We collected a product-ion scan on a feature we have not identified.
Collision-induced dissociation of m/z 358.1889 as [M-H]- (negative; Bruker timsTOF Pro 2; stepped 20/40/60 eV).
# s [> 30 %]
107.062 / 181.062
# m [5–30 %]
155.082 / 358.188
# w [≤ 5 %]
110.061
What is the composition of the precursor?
C18H24N5O3-
Based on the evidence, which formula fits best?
C18H25N5O3
Give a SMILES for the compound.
Cc1ccc(NC(=O)NC(c2nc(C(C)C)no2)C2CCOCC2)cn1
